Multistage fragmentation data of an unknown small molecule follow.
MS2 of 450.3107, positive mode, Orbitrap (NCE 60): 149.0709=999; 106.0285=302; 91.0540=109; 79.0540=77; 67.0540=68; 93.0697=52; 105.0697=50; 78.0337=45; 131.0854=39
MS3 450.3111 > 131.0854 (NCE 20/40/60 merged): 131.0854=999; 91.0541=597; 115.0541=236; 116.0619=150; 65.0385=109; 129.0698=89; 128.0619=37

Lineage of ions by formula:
C28H40N3O2+ -(C18H29N3O2)-> C10H11+
adduct: [M+H]+
formula: C28H39N3O2
smiles: c1ccc(C(=O)NCCNC(=O)CCCC=CCC=CCC=CCC=CCC=CCC)cn1
name: Nicodicosapent
